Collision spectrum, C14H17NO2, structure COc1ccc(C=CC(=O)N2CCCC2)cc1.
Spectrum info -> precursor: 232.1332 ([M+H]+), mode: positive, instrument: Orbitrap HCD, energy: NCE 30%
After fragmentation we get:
55.0543=4 "C4H7+"
70.0651=2 "C4H8N+"
98.0600=14 "C5H8NO+"
133.0648=5 "C9H9O+"
161.0597=100 "C10H9O2+"
161.0955=3
232.1334=22 "C14H18NO2+"
